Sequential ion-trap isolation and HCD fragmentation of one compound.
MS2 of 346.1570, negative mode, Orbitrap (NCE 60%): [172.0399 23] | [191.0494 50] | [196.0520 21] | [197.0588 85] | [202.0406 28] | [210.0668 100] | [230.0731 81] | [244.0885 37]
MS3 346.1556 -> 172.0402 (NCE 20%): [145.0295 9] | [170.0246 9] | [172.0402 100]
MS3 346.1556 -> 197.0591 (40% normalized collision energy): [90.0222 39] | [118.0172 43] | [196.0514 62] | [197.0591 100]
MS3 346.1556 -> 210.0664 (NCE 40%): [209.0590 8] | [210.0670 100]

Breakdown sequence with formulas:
C18H21FN3O3- -(C7H14FO2)-> C11H7N3O-
C18H21FN3O3- -(C6H13FO2)-> C12H8N3O-
Question: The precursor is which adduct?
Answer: [M-H]-
Question: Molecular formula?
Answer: C18H22FN3O3
Question: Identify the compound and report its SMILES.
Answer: CCn1cc(C(=O)O)c(=O)c2c(N)c(F)c(NC3CCCCC3)cc21
